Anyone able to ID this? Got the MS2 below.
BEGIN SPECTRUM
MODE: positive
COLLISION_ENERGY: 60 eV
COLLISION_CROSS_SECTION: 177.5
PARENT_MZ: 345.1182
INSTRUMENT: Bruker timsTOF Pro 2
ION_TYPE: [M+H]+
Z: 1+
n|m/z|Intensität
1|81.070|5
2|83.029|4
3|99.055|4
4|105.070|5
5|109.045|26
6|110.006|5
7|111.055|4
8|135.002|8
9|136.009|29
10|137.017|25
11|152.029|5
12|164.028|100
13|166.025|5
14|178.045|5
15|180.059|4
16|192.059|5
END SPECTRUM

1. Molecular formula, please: C17H17FN4OS
2. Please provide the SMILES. c1cc(CNC(=O)CN(CC)c2ncnc3ccsc23)ccc1F
